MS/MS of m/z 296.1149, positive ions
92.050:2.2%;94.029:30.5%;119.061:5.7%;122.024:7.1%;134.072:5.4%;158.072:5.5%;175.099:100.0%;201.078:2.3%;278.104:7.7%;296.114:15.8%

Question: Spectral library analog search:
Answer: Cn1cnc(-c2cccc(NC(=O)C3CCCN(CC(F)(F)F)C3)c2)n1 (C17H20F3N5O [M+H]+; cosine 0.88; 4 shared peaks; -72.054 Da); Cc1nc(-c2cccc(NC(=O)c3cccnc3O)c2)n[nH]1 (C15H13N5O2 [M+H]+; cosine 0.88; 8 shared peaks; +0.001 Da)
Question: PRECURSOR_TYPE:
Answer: [M+H]+
Question: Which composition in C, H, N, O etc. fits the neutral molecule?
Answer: C15H13N5O2
Question: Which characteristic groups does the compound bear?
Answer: amide, benzene ring, pyridine
Question: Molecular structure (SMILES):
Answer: Cn1cnc(-c2cccc(NC(=O)c3ncccc3O)c2)n1
Question: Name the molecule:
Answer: 3-hydroxy-N-[3-(1-methyl-1H-1,2,4-triazol-3-yl)phenyl]pyridine-2-carboxamide
Question: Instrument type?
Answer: Bruker timsTOF Pro 2
Question: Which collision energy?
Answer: stepped 20/40/60 eV
Question: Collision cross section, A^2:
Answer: 175.3
